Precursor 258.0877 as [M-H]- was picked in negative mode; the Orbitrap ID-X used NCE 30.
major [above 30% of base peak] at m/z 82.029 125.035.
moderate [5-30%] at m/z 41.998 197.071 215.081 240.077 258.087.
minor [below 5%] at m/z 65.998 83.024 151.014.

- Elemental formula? C13H13N3O3
- Give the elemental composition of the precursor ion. C13H12N3O3-
- Notable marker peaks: 41.998 = cyanate
- Can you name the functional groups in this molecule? ketone; benzene ring; pyrimidine
- Inferred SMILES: O=c1[nH]c(=O)n(Cc2ccccc2)c(N)c1C(C)=O
- Compound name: 5-acetyl-6-amino-1-benzylpyrimidine-2,4(1H,3H)-dione
